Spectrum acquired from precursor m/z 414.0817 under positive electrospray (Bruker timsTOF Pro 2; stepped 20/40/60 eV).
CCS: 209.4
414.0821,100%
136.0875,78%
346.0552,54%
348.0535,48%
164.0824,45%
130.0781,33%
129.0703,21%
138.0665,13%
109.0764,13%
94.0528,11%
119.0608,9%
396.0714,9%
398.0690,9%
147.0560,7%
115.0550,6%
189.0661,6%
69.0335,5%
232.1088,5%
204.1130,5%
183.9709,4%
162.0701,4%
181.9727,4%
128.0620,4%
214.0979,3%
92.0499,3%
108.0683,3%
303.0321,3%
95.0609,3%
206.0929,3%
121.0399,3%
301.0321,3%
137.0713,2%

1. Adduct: [M+H]+
2. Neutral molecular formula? C20H20BrN3O2
3. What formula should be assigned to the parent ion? C20H21BrN3O2+
4. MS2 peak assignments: 346.0552 C16H17BrN3O+, 164.0824 C8H10N3O+, 136.0875 C7H10N3+
5. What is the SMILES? c1(NC(=O)C2CC2)cc(C(=O)NC2CC(c3ccc(Br)cc3)C2)ccn1
6. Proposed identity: 2-cyclopropaneamido-N-[(1r,3r)-3-(4-bromophenyl)cyclobutyl]pyridine-4-carboxamide
